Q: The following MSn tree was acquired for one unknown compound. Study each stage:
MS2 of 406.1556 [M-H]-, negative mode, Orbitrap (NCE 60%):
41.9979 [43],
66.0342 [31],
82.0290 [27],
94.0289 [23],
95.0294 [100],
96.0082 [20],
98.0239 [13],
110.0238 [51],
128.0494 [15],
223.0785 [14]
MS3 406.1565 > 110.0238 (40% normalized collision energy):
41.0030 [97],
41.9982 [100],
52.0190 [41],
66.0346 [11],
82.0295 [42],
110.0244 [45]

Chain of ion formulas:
C23H21FN3O3- -(C18H17FN2O)-> C5H4NO2-
formula: C23H22FN3O3
name: N-[2-(4-fluorophenyl)-2-(1H-indol-3-yl)ethyl]-3-(3-methoxy-1,2-oxazol-5-yl)propanamide
smiles: COc1cc(CCC(=O)NCC(c2ccc(F)cc2)c2c[nH]c3ccccc23)on1
